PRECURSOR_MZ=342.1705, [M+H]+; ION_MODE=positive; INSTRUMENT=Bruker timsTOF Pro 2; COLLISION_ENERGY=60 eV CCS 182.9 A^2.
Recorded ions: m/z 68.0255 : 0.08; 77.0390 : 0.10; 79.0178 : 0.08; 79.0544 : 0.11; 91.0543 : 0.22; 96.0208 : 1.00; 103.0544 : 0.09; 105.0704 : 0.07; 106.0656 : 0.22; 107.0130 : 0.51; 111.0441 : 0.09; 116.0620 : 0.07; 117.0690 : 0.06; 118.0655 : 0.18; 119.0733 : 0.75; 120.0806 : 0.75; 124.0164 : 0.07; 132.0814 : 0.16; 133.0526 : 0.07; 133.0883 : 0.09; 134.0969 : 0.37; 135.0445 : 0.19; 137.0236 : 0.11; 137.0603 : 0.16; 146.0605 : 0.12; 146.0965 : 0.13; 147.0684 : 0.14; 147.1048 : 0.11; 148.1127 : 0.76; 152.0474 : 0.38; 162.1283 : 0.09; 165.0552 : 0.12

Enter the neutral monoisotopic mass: 341.1627
Write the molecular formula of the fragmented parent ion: C20H24NO4+
Which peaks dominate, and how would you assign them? 148.1127 C10H14N+, 119.0733 C8H9N+, 96.0208 C5H4O2+
Composition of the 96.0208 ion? C5H4O2+
From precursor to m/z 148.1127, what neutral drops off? C10H10O4
Do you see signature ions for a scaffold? 91.0543 = benzyl/tropylium
Q: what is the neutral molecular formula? C20H23NO4
Degree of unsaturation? 10
Present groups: amide, benzene ring
Report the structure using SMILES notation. c12cc(OCC(=O)Nc3c(CC)cccc3CC)ccc1OCCO2
